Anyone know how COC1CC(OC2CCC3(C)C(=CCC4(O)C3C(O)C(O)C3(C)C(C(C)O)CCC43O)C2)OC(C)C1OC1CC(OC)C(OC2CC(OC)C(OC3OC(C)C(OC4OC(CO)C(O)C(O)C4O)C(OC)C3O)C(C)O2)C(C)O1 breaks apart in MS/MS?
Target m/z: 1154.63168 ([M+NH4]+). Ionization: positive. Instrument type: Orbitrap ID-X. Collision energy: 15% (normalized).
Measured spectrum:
less abundant (5 to 30%)	95.04891 113.05949 161.08081 223.09732 [C12H15O4+] 239.12825 [C13H19O4+] 241.10724 [C12H17O5+] 255.12303 [C13H19O5+] 323.13391 [C13H23O9+] 329.21133 [C21H29O3+] 435.18680 [C19H31O11+]
abundant (over 30%)	97.06457 145.08571 273.13342 347.22214 [C21H31O4+] 365.23239 [C21H33O5+] 383.24338 [C21H35O6+]
